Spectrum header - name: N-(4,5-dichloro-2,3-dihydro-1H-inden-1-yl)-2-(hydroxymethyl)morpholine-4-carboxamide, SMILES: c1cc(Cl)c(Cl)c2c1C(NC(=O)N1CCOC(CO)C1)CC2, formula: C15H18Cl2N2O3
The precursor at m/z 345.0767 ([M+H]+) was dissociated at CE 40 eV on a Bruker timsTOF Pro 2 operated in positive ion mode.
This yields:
70.029 2
70.065 2
74.060 9
82.065 3
88.076 5
100.076 23
115.055 10
118.087 52
144.066 11
149.016 22
150.024 43
151.019 13
184.993 100
Collision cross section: 179.8
